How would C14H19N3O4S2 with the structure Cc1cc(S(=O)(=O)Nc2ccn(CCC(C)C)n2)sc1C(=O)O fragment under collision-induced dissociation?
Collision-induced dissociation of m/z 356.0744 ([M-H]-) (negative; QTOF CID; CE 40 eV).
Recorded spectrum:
312.083 51
248.122 27
242.005 34
239.992 10
205.081 11
177.038 47
176.028 45
175.985 48
160.973 100
159.965 17
153.048 23
152.119 66
97.010 56
96.003 17
81.032 10
70.996 58
